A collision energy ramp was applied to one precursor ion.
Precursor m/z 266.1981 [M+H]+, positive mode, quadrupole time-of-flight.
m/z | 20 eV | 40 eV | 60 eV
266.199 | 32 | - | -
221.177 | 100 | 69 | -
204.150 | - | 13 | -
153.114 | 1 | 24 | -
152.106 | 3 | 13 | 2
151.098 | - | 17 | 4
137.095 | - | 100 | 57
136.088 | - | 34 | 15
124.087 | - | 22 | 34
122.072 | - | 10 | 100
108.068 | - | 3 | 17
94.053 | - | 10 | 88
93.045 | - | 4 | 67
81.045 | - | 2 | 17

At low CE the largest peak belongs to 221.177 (C12H21N4+); by high CE, 122.072 (C6H8N3+) is largest.
Peak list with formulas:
221.177 C12H21N4+; 204.150 C12H18N3+; 153.114 C7H13N4+; 151.098 C7H11N4+; 136.088 C7H10N3+; 124.087 C6H10N3+; 122.072 C6H8N3+; 108.068 C6H8N2+
Identify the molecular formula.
C13H23N5O
Structure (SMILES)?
CN(C)c1nccc(CNC(C(N)=O)C(C)(C)C)n1
Compound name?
2-({[2-(dimethylamino)pyrimidin-4-yl]methyl}amino)-3,3-dimethylbutanamide
